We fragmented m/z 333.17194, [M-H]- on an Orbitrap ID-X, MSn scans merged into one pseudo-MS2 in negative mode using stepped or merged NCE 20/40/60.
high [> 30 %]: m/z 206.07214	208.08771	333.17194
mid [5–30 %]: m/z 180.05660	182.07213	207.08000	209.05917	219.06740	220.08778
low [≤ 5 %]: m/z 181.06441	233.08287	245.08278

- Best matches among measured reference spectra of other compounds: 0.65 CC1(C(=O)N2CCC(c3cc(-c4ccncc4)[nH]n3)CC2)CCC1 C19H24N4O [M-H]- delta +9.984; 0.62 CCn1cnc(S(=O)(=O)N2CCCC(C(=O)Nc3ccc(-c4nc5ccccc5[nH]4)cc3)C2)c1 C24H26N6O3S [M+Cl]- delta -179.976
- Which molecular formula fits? C20H22N4O
- Best-matching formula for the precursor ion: C20H21N4O-
- Annotated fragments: 233.08287 C14H9N4-, 220.08778 C14H10N3-, 219.06740 C13H7N4-, 208.08771 C13H10N3-, 207.08000 C13H9N3-, 206.07214 C13H8N3-
- Suggested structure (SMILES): CCc1c(C)c(C#N)c2nc3ccccc3n2c1NCC1CCCO1
